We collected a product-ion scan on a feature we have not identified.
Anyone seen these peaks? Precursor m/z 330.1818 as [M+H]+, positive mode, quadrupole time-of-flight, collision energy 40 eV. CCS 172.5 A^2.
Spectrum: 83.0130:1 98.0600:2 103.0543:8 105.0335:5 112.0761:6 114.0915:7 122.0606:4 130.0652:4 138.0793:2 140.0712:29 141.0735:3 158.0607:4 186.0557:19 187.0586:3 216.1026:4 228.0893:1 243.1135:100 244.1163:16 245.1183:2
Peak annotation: 243.1135 C14H15N2O2+, 186.0557 C11H8NO2+, 140.0712 C7H10NO2+, 114.0915 C6H12NO+, 112.0761 C6H10NO+
Empirical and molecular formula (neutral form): C18H23N3O3
Candidate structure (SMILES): CN(CCN1CCOCC1)C(=O)Cc1coc(-c2ccccc2)n1
